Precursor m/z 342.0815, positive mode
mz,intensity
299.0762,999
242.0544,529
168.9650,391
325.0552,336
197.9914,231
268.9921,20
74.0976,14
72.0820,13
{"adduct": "[M+H]+", "neutral_mass": "341.0739", "formula": "C14H20BrN3O2", "fragments": "299.0762 C13H20BrN2O+; 242.0544 C11H17BrN+; 168.9650 C7H6Br+", "smiles": "CC(C)CN(Cc1ccccc1Br)C(=O)CNC(N)=O", "instrument": "Bruker timsTOF Pro 2", "collision_energy": "20 eV", "ccs": "169.6"}
